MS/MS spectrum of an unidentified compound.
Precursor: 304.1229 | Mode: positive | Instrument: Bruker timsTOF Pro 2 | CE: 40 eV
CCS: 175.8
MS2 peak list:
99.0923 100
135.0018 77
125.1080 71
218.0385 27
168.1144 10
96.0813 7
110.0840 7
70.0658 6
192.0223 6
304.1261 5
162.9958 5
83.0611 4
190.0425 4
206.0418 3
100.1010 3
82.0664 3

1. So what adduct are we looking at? [M+H]+
2. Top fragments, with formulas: 168.1144 C8H14N3O+; 135.0018 C6H3N2S+; 125.1080 C7H13N2+; 110.0840 C6H10N2+; 99.0923 C5H11N2+; 96.0813 C6H10N+; 83.0611 C4H7N2+; 70.0658 C4H8N+
3. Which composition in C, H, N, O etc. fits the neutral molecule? C14H17N5OS
4. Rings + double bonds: 9
5. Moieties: amide, tertiary amine, piperazine, thiophene, pyrimidine
6. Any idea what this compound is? N-({1,4-diazabicyclo[2.2.2]octan-2-yl}methyl)thieno[3,2-d]pyrimidine-4-carboxamide
7. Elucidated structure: O=C(NCC1CN2CCN1CC2)c1ncnc2ccsc12
